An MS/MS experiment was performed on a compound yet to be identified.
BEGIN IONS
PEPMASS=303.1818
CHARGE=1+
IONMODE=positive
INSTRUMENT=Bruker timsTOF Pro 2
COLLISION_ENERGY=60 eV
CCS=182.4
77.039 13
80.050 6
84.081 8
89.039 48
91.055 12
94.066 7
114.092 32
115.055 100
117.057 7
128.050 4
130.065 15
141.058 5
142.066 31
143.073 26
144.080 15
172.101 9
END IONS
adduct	[M+H]+
precursor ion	C16H23N4O2+
fragments	114.092 C6H12NO+; 94.066 C6H8N+; 91.055 C7H7+; 89.039 C7H5+; 84.081 C5H10N+; 80.050 C5H6N+; 77.039 C6H5+
formula	C16H22N4O2
smiles	COCc1cccc(-n2cc(CN3CCC(O)CC3)nn2)c1
